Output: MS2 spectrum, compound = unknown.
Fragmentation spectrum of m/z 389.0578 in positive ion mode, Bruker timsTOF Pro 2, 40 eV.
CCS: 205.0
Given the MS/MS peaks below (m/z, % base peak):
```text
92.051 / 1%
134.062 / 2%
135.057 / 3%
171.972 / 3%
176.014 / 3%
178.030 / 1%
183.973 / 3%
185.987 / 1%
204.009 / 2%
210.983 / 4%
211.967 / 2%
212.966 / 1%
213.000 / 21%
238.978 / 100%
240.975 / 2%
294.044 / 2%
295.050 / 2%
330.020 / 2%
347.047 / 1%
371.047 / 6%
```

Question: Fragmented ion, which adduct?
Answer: [M+H]+
Question: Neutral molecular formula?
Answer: C18H14Cl2N4O2
Question: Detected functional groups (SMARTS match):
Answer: amide; benzene ring; pyrazole; aryl chloride
Question: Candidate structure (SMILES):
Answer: CC(=O)Nc1cccc(NC(=O)c2cnn(-c3ccc(Cl)cc3Cl)c2)c1
